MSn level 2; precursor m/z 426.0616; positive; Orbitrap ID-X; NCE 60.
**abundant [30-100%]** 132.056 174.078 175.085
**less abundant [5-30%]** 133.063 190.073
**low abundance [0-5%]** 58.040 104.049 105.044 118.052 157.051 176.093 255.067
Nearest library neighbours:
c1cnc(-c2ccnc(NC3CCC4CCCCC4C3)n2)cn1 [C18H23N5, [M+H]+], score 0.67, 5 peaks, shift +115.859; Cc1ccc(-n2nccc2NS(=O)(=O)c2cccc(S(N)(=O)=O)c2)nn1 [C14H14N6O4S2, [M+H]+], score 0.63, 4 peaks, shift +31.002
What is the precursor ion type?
[M+H]+
Molecular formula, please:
C15H13F2N7O2S2
Top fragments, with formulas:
174.078 C8H8N5+
What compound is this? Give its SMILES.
Nc1nc(Nc2ccc(S(N)(=O)=O)cc2)nn1C(=S)Nc1c(F)cccc1F
Identify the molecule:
Cdk1/2 Inhibitor III
